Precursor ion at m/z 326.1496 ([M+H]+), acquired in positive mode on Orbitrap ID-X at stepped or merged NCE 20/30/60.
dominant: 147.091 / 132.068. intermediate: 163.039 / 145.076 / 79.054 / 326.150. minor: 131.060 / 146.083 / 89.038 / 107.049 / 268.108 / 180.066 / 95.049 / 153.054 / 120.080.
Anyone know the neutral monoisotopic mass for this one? 325.1426. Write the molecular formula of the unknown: C18H19N3O3. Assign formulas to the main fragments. 163.039 C9H7O3+; 147.091 C9H11N2+; 132.068 C8H8N2+. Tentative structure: Cc1ccnc(C(NC(=O)c2ccc(CC(=O)O)cc2)C2CC2)n1.
